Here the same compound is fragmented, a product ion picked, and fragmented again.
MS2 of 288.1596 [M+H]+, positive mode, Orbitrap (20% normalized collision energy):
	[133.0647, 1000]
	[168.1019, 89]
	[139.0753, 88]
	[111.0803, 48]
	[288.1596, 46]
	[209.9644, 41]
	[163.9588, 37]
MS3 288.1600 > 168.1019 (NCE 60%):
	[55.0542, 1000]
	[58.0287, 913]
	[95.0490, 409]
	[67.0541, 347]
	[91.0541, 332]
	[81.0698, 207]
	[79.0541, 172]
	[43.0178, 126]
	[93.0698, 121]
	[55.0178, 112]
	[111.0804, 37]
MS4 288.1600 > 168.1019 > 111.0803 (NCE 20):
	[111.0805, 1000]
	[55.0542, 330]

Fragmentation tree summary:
C17H22NO3+ -(C8H8O)-> C9H14NO2+ -(C2H3NO)-> C7H11O+
- Empirical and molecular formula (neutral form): C17H21NO3
- 2D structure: c12cccc(CNC(=O)C34CCCC3OCC4)c1OCC2
